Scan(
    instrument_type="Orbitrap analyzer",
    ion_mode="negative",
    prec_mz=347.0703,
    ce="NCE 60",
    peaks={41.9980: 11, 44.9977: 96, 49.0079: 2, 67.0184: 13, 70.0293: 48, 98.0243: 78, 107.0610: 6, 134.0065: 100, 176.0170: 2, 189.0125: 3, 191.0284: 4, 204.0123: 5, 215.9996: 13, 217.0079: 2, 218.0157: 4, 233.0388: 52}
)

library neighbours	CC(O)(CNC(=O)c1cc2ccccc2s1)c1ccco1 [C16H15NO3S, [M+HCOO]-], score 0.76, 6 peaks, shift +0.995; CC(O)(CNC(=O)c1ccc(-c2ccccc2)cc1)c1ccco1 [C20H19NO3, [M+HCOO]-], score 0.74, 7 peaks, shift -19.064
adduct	[M+HCOO]-
formula	C15H14N2O3S
fragments	233.0388 C11H9N2O2S-; 218.0157 C10H6N2O2S-; 204.0123 C10H6NO2S-; 134.0065 C7H4NS-; 98.0243 C4H4NO2-; 70.0293 C3H4NO-; 67.0184 C4H3O-; 41.9980 CNO-
diagnostic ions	41.9980 = cyanate
smiles	CC(O)(CNC(=O)c1ccc2ncsc2c1)c1ccco1
